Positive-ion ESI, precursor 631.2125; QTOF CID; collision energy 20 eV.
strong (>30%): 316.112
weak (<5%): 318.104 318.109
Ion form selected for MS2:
[2M+H]+
Monoisotopic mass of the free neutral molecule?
315.1041
From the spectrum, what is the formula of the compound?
C16H17N3O2S
Peak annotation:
316.112 C16H18N3O2S+
